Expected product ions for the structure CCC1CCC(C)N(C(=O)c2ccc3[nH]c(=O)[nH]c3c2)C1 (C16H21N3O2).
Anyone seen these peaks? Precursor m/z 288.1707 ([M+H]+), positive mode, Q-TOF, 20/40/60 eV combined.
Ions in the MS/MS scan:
30-100%	161.0356 [C8H5N2O2+], 288.1713 [C16H22N3O2+], 133.0405 [C7H5N2O+]
5-30%	105.0455 [C6H5N2+]
0-5%	128.1442 [C8H18N+], 135.0564 [C7H7N2O+], 154.1230 [C9H16NO+]
